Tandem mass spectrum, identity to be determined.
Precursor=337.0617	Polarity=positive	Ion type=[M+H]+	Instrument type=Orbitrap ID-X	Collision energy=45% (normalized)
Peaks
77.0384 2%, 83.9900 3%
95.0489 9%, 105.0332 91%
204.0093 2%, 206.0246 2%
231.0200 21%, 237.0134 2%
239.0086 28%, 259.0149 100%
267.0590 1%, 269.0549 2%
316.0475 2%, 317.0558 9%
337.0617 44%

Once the [M+H]+ adduct is accounted for, M = 337.0617 - 1.0073 = 336.0544 Da.
Elemental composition C16H11F3N2OS (0.0 ppm, RDBE 11), picked from 60 formulas within 5 ppm.
Fragment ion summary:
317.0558 C16H11F2N2OS+, loss of hydrogen fluoride (FH)
259.0149 C10H6F3N2OS+, loss of benzene (C6H6)
239.0086 C10H5F2N2OS+, loss of C6H7F
231.0200 C9H6F3N2S+, loss of C7H6O
105.0332 C7H5O+, loss of C9H7F3N2S; benzoyl
Each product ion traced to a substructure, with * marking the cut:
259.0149 *C(=O)c1sc2nc(C(F)(F)F)cc(C)c2c1N
231.0200 *c1sc2nc(C(F)(F)F)cc(C)c2c1N
105.0332 *C(=O)c1ccccc1
The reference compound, Cc1cc(C(F)(F)F)nc2sc(C(=O)c3ccccc3)c(N)c12, has the formula C16H11F3N2OS.
